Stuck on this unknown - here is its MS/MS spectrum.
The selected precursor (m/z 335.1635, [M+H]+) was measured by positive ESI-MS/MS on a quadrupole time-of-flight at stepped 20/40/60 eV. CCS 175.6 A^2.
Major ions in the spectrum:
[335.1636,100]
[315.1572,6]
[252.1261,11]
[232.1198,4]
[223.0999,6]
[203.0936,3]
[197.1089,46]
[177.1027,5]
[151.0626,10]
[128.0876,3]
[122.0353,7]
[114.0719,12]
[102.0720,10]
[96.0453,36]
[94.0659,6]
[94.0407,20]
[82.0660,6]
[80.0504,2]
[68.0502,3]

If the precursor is [M+H]+, then M = 335.1635 - 1.0073 = 334.1562 Da.
With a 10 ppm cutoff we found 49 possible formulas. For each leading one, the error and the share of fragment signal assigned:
C12H20F2N6O3 -0.8 ppm, 87%
C13H24FN4O3P -2.3 ppm, 90%
C15H19FN6O2 +2.6 ppm, 94%
C18H18N6O +6.0 ppm, 84%
C12H23FN6O2S -7.5 ppm, 85%
Formula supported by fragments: C15H19FN6O2, +2.6 ppm, RDBE 9.
Diagnostic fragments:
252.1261 C11H15FN5O+, loss of C4H5NO
223.0999 C10H12FN4O+, loss of C5H8N2O
197.1089 C10H14FN2O+, loss of C5H6N4O
122.0353 C5H4N3O+, loss of C10H16FN3O
114.0719 C6H9FN+, loss of C9H11N5O2
102.0720 C5H9FN+, loss of C10H11N5O2
82.0660 C5H8N+, loss of C10H12FN5O2
Fragment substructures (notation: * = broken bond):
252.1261 *CN1CC(F)CC1CNC(=O)c1nccnc1N
197.1089 *CC1CC(F)CN1Cc1cc(C)no1
122.0353 *C(=O)c1nccnc1N
114.0719 *CC1CC(F)CN1C*
The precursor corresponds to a C15H19FN6O2 species with structure C1(CNC(=O)c2nccnc2N)CC(F)CN1Cc1cc(C)no1.
